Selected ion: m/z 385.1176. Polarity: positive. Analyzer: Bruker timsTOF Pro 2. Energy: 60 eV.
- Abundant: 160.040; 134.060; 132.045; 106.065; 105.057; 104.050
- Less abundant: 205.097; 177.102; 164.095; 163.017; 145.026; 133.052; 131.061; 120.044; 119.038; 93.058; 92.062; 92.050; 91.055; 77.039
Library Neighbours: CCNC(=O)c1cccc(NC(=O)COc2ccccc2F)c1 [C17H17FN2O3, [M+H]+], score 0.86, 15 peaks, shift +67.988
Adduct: [M+H]+
Candidate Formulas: C11H22ClF4N4O2P (-0.5 ppm), C18H16F4N2O3 (+1.6 ppm), C13H22F5O5P (-5.7 ppm), C17H24ClF3O2S (-9.0 ppm); 158 CHNOPSFCl formulas within 10 ppm
Formula: C18H16F4N2O3
Fragments: 160.040 C9H6NO2+, 134.060 C8H8NO+, 132.045 C8H6NO+, 106.065 C7H8N+, 104.050 C7H6N+
Smiles: CCNC(=O)c1cccc(NC(=O)COc2ccc(C(F)(F)F)cc2F)c1
Name: N-ethyl-3-{2-[2-fluoro-4-(trifluoromethyl)phenoxy]acetamido}benzamide
